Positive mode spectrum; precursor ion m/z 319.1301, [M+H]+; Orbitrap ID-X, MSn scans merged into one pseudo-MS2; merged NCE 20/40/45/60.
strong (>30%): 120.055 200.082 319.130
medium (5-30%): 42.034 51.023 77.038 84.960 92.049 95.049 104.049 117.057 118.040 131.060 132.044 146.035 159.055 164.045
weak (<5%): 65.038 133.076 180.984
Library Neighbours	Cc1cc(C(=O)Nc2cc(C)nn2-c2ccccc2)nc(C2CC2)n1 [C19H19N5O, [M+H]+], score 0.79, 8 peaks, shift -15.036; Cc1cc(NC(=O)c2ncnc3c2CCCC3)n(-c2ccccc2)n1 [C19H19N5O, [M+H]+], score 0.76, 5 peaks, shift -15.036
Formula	C17H14N6O
Diagnostic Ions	77.038 = phenyl
Smiles	Cc1cc(NC(=O)c2ccc3nccn3n2)n(-c2ccccc2)n1
